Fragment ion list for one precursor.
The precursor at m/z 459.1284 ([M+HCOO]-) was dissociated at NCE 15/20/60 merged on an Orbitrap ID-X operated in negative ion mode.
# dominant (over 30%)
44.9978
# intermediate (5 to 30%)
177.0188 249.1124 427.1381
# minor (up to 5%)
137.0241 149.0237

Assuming [M+HCOO]-, what neutral mass results? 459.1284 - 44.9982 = 414.1302 Da.
Got 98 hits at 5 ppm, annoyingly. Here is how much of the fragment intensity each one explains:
C23H23FO4S +0.2 ppm, 100%
C21H17F3N4O2 -0.4 ppm, 100%
C16H23N4O7P -0.6 ppm, 100%
C22H22O8 -3.1 ppm, 100%
Equal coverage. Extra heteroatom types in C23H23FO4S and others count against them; C22H22O8 stands (-3.1 ppm, RDBE 12).
Fragment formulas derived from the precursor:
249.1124 C14H17O4-, loss of C9H6O6
44.9978 CHO2-, loss of C22H22O8
The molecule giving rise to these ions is COc1cc(C2c3cc4c(cc3C(O)C3COC(=O)C23)OCO4)cc(OC)c1OC (C22H22O8).
How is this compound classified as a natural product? Shikimates and Phenylpropanoids > Lignans > Arylnaphthalene and aryltetralin lignans
Taxa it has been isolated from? Sinopodophyllum hexandrum, Podophyllum peltatum and others
